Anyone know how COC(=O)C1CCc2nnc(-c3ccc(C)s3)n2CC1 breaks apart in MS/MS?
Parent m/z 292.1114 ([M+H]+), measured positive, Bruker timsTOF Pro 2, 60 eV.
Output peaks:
# +++ >30%
124.0221
# ++ 5-30%
97.0110; 112.0219; 122.0064; 123.0268; 139.0328; 178.0438; 179.0513; 192.0599; 216.0600; 232.0912
# + <5%
79.0547; 80.0497; 92.0498; 110.0192; 123.0143; 137.0169; 138.0253; 150.0379; 204.0589
